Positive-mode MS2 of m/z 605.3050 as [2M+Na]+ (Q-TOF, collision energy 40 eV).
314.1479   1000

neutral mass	291.1583
formula	C15H21N3O3
